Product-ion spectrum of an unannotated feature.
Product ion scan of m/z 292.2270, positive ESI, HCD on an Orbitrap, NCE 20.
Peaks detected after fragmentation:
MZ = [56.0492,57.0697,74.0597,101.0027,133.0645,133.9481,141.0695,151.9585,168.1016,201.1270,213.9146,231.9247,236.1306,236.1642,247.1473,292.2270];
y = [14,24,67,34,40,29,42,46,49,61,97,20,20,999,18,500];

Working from [M+H]+: M = 292.2270 - 1.0073 = 291.2197 Da.
Candidates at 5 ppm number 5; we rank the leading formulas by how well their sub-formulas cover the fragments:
C18H29NO2 -0.4 ppm, 76%
C11H26FN7O +4.9 ppm, 11%
C15H30FNO3 -4.3 ppm, 7%
C13H30ClN5 +2.6 ppm, 2%
C11H29N7S -2.7 ppm, 2%
Flag: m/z 168.1016 has no C11H26FN7O-derived formula; C18H29NO2 gives C9H14NO2+.
In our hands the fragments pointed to C18H29NO2: -0.4 ppm, RDBE 5.
Peak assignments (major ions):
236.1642 C14H22NO2+, loss of butene (C4H8)
201.1270 C14H17O+, loss of C4H13NO
168.1016 C9H14NO2+, loss of C9H16
141.0695 C11H9+, loss of C7H21NO2
133.0645 C9H9O+, loss of C9H21NO
74.0597 C3H8NO+, loss of C15H22O
Fragment-to-structure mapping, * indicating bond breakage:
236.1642 *NCC(O)COc1ccccc1C1CCCC1
201.1270 *CC(*)COc1ccccc1C1CCCC1
168.1016 *NCC(O)COc1ccccc1*
74.0597 *CC(O)CN*
Pretty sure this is penbutolol, C18H29NO2, SMILES CC(C)(C)NCC(O)COc1ccccc1C1CCCC1.
What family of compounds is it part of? Benzenoids / Phenol ethers
